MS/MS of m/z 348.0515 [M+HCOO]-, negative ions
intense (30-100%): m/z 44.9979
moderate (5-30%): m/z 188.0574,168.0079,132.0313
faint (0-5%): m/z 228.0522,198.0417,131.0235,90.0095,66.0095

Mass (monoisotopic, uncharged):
303.0534
What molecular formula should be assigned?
C10H11ClFN5O3
Compound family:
Purine 2-deoxyribonucleosides
Inferred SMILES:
Nc1nc(Cl)nc2c1ncn2C1OC(CO)C(O)C1F
What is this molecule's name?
Clofarabine
MS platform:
Orbitrap ID-X
Energy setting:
NCE 60%
